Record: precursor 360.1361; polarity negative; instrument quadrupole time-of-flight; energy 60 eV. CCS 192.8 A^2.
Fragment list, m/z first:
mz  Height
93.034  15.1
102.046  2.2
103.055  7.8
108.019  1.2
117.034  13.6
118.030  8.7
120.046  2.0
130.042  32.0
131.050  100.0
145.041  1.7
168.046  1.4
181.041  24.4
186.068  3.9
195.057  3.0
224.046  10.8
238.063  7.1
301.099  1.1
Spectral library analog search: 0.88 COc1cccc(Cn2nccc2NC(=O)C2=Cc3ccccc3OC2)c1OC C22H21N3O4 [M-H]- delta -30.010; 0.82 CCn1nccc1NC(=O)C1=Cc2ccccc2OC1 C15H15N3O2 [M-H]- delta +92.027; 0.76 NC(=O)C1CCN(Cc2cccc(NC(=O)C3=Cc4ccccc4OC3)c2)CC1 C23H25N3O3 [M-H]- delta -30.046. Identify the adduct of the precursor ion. [M-H]-. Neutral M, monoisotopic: 361.1426. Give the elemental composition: C21H19N3O3. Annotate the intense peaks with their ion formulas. 181.041 C11H5N2O-; 131.050 C9H7O-; 130.042 C7H4N3-; 117.034 C8H5O-; 93.034 C6H5O-. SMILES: COc1ccc(Cn2nccc2NC(=O)C2=Cc3ccccc3OC2)cc1.
